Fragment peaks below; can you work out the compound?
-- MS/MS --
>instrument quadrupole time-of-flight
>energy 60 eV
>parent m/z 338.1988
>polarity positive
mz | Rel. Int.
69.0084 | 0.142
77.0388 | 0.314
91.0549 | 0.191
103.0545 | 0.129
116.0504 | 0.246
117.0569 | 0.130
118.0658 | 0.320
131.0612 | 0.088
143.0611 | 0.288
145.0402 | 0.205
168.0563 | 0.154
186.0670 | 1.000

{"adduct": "[M+H]+", "formula": "C19H23N5O", "smiles": "CC(C)n1nc(-c2ccccc2)cc1NC(=O)N(CCC#N)C1CC1", "name": "3-(2-cyanoethyl)-3-cyclopropyl-1-[3-phenyl-1-(propan-2-yl)-1H-pyrazol-5-yl]urea"}
